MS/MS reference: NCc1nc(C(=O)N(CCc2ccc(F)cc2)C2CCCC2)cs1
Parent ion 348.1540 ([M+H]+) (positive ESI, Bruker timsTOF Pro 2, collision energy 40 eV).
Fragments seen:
ion at 98.0067, 57
ion at 103.0550, 19
ion at 111.9860, 61
ion at 123.0614, 56
ion at 124.9937, 17
ion at 126.0016, 100
ion at 141.0126, 65
ion at 154.0199, 18
ion at 186.0375, 22
ion at 214.0321, 48
ion at 216.0485, 59
ion at 220.0605, 10
ion at 234.0394, 13
ion at 243.0594, 76
ion at 246.0389, 27
ion at 263.0655, 20
